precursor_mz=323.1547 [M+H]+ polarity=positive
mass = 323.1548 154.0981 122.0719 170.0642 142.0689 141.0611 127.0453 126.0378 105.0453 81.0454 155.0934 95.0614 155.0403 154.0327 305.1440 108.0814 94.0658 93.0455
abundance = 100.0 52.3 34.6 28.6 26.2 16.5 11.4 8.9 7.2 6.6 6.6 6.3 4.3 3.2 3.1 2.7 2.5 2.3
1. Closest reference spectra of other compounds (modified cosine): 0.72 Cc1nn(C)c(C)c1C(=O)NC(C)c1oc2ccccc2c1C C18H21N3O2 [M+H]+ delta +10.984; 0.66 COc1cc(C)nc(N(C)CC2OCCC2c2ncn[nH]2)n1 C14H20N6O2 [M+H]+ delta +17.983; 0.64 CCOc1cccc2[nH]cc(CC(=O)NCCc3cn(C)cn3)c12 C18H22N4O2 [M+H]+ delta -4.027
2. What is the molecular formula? C15H22N4O2S
3. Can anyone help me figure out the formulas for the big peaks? 170.0642 C8H12NOS+; 154.0981 C7H12N3O+; 142.0689 C7H12NS+; 141.0611 C7H11NS+; 127.0453 C6H9NS+; 126.0378 C6H8NS+; 122.0719 C6H8N3+; 105.0453 C6H5N2+
4. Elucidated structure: COCc1nc(C)cc(NC(CO)c2csc(C(C)C)n2)n1
5. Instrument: Bruker timsTOF Pro 2
6. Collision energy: stepped 20/40/60 eV
7. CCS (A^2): 184.2
